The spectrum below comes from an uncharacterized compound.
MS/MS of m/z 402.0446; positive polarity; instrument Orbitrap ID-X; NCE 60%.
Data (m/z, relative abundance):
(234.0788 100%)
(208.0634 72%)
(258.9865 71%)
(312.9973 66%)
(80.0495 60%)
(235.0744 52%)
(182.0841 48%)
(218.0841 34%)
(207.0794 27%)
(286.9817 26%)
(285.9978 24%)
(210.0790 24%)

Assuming [M+H]+, subtracting the adduct gives 402.0446 - 1.0073 = 401.0373 Da for the neutral.
Elemental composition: C18H16BrN3O3, -0.4 ppm, RDBE 12.
Major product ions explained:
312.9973 C15H10BrN2O+, loss of C3H7NO2
286.9817 C13H8BrN2O+, loss of C5H9NO2
285.9978 C13H9BrN3+, loss of C5H8O3
258.9865 C12H8BrN2+, loss of C6H9NO3
234.0788 C15H10N2O+, loss of C3H7BrNO2
208.0634 C13H8N2O+, loss of C5H9BrNO2
182.0841 C12H10N2+, loss of C6H7BrNO3
80.0495 C5H6N+, loss of C13H11BrN2O3
Fragment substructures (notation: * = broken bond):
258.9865 *N=C(c1ccccn1)c1cc(Br)ccc1*
80.0495 *c1ccccn1
Formula C18H16BrN3O3 - structure COC(=O)CCC1N=C(c2ccccn2)c2cc(Br)ccc2NC1=O.
